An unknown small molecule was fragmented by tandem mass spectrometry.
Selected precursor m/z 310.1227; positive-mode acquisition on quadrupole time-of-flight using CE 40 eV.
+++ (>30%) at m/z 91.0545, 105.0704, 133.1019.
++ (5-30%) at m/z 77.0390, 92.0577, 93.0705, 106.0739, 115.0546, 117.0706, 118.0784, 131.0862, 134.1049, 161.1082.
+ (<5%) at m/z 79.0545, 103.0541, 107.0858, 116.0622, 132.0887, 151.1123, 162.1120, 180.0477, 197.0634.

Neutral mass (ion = [M+H]+): 310.1227 - 1.0073 = 309.1154 Da.
Searched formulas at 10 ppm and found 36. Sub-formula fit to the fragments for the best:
C12H13F2N7O +1.5 ppm, 100%
C14H19N3O3S +2.3 ppm, 100%
C10H18F2N5O2P -3.9 ppm, 100%
C8H20N7O2PS +5.6 ppm, 100%
C14H16FN3O4 +9.5 ppm, 99%
Fragment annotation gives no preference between C14H19N3O3S and C12H13F2N7O; C14H19N3O3S is the formula (+2.3 ppm, RDBE 7).
Assign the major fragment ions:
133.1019 C10H13+, loss of C4H7N3O3S
131.0862 C10H11+, loss of C4H9N3O3S
118.0784 C9H10+, loss of C5H10N3O3S
117.0706 C9H9+, loss of C5H11N3O3S
115.0546 C9H7+, loss of C5H13N3O3S
79.0545 C6H7+, loss of C8H13N3O3S
77.0390 C6H5+, loss of C8H15N3O3S; phenyl
Putative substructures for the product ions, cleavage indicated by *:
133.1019 *c1ccc(C(C)(C)C)cc1
131.0862 *c1ccc(C(C)(C)C)cc1
79.0545 *c1ccc(*)cc1
77.0390 *c1ccc(*)cc1
Spectrum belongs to 4-tert-butyl-N-[(3-methyl-1,2,4-oxadiazol-5-yl)methyl]benzene-1-sulfonamide (C14H19N3O3S); structure given as Cc1noc(CNS(=O)(=O)c2ccc(C(C)(C)C)cc2)n1.
